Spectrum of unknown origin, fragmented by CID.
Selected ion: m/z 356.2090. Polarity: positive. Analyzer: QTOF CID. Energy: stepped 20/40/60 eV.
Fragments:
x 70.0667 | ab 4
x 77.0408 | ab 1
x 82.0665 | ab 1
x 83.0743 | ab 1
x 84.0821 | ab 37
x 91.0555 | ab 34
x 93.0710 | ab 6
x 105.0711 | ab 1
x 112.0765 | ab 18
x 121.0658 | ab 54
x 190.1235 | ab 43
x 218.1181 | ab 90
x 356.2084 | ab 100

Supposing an [M+H]+ ion, M works out to 356.2090 - 1.0073 = 355.2017 Da.
10 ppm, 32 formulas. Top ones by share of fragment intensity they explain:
C16H26FN5O3 -0.7 ppm, 100%
C17H30N3O3P -2.1 ppm, 100%
C19H25N5O2 +2.5 ppm, 100%
C19H33NOS2 +3.8 ppm, 100%
Parsimony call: C19H25N5O2 (+2.5 ppm, RDBE 10) beats C16H26FN5O3, which covers the fragments equally but needs more heteroatom kinds.
Peak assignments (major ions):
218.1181 C13H16NO2+, loss of C6H10N4
190.1235 C12H16NO+, loss of C7H10N4O
121.0658 C8H9O+, loss of C11H17N5O
91.0555 C7H7+, loss of C12H19N5O2; benzyl/tropylium
84.0821 C5H10N+, loss of C14H16N4O2
Pretty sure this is O=C(COc1ccccc1CNC1CCc2ncnn2C1)N1CCCC1 - formula checks out as C19H25N5O2.
